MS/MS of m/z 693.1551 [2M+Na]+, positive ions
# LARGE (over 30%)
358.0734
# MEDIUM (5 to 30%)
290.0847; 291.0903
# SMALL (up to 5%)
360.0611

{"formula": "C16H17NO5S", "precursor_ion": "C32H34N2NaO10S2+", "smiles": "c1(CC(NS(=O)(=O)c2cccc(OC)c2)C(=O)O)ccccc1", "instrument": "Bruker timsTOF Pro 2", "collision_energy": "stepped 20/40/60 eV", "ccs": "250.0"}
